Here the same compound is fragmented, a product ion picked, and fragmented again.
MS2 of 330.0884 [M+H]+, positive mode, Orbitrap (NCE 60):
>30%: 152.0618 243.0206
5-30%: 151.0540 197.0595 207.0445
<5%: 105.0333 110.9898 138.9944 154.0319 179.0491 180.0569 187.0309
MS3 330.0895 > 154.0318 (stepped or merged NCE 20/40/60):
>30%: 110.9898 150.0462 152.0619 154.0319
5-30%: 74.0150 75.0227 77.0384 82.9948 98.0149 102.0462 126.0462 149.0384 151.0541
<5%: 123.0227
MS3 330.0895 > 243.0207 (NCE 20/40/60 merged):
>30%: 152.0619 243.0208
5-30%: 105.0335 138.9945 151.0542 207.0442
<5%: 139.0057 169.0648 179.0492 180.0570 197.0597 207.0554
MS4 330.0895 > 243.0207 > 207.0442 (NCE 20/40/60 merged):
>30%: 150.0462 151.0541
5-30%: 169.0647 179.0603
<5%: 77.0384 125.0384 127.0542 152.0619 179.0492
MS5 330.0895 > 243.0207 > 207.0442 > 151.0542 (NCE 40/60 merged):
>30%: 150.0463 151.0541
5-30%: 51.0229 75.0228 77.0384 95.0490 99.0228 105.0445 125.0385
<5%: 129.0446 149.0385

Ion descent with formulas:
C18H17ClNO3+ -(C4H9NO)-> C14H8ClO2+ -(ClH)-> C14H7O2+ -(C2O2)-> C12H7+
{"formula": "C18H16ClNO3", "name": "(4-chlorophenyl)[2-(4-morpholinylcarbonyl)phenyl]methanone", "smiles": "O=C(c1ccc(Cl)cc1)c1ccccc1C(=O)N1CCOCC1"}
